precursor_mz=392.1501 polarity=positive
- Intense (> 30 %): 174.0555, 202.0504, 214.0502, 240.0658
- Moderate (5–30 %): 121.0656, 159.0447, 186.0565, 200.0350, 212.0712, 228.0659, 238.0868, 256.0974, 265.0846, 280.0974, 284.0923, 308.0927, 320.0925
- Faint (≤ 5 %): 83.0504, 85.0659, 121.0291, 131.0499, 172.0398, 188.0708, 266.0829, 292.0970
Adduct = [M+H]+
Candidate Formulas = C23H21NO5 (+2.2 ppm), C12H29N3O7S2 (-4.8 ppm), C14H23F5N3O2P (-5.1 ppm); 117 CHNOPSFCl formulas within 10 ppm
Formula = C23H21NO5
Precursor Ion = C23H22NO5+
Smiles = COc1ccc(C2c3c(oc4ccccc4c3=O)C(=O)N2CC2CCCO2)cc1
Name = 1-(4-methoxyphenyl)-2-[(oxolan-2-yl)methyl]-1H,2H,3H,9H-chromeno[2,3-c]pyrrole-3,9-dione
Instrument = Bruker timsTOF Pro 2
Collision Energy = 40 eV
Ccs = 194.9
